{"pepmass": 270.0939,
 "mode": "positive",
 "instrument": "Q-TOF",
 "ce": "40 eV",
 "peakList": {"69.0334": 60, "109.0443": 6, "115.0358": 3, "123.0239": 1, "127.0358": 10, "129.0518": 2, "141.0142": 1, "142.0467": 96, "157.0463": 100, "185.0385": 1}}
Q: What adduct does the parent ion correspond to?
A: [M+H]+
Q: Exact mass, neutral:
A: 269.0863
Q: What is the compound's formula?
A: C13H13F2NO3
Q: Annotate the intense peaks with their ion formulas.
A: 157.0463 C8H7F2O+; 142.0467 C7H6F2N+; 127.0358 C7H5F2+; 109.0443 C7H6F+; 69.0334 C4H5O+
Q: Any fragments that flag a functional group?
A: 109.0443 = fluorobenzyl
Q: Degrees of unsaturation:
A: 7
Q: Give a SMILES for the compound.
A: COC(=O)C(NC(=O)C1CC1)c1cc(F)ccc1F
Q: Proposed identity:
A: methyl 2-(cyclopropylformamido)-2-(2,5-difluorophenyl)acetate
